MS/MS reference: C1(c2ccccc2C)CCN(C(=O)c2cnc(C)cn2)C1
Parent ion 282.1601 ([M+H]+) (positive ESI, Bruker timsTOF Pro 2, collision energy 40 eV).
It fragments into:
<Mz>91.055 93.046 105.071 115.056 117.071 121.041 128.063 129.070 130.079 143.086 145.102 150.066</Mz>
<h>8 100 39 8 19 30 7 11 35 8 29 4</h>
